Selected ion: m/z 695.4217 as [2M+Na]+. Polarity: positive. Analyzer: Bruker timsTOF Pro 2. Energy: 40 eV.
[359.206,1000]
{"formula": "C17H28N4O3", "rdbe": "6"}
